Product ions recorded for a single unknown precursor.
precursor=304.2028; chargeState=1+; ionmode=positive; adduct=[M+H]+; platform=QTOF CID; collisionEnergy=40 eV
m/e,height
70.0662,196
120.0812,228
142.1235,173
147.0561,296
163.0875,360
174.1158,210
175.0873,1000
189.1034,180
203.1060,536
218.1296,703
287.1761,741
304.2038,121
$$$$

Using [M+H]+, the arithmetic 304.2028 - 1.0073 gives 303.1955 Da for M.
Only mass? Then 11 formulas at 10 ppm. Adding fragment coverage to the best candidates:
C17H25N3O2 +2.8 ppm, 100%
C12H26ClN7 +5.6 ppm, 87%
C10H22FN9O +7.9 ppm, 64%
m/z 142.1235 fits C17H25N3O2 (as C8H16NO+) and rules out C12H26ClN7.
Most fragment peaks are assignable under C17H25N3O2, so it is kept (+2.8 ppm, RDBE 7).
Fragment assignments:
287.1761 C17H23N2O2+, loss of ammonia (H3N)
218.1296 C12H16N3O+, loss of C5H10O
175.0873 C10H11N2O+, loss of C7H15NO
174.1158 C11H14N2+, loss of C6H12NO2
163.0875 C9H11N2O+, loss of C8H15NO
147.0561 C8H7N2O+, loss of C9H19NO
120.0812 C8H10N+, loss of C9H16N2O2
The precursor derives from 4-{4-[(oxan-3-yl)methyl]piperazin-1-yl}benzamide (C17H25N3O2), SMILES NC(=O)c1ccc(N2CCN(CC3CCCOC3)CC2)cc1.
